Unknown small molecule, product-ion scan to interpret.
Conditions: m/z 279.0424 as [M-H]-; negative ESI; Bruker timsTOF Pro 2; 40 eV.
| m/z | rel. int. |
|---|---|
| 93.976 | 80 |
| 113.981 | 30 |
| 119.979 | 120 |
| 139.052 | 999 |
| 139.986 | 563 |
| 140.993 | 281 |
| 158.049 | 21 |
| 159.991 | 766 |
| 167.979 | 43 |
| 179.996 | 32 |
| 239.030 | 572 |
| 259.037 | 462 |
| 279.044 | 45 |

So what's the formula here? C10H11F3N2O2S
Which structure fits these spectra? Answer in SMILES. Cc1nc(NC(=O)C2CCCO2)sc1C(F)(F)F
